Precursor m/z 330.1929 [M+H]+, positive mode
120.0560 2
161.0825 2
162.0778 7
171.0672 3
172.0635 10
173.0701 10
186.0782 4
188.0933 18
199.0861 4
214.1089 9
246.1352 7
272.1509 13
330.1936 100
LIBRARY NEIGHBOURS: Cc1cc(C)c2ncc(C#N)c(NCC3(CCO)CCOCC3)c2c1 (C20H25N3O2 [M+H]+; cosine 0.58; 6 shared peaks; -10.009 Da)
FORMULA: C17H23N5O2
PRECURSOR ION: C17H24N5O2+
RDBE: 9
SMILES: OCC1CC(Nc2nc3cccnc3nc2NC2CC(CO)C2)C1
INSTRUMENT: Bruker timsTOF Pro 2
COLLISION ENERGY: stepped 20/40/60 eV
CCS: 182.3
